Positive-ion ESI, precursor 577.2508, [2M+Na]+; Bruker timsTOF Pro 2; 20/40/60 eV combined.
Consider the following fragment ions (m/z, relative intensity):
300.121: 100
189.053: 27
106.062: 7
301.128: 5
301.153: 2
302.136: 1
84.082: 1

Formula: C15H19NO4
Smiles: COCc1cccc(C(=O)N(C2CC2)C(C)C(=O)O)c1
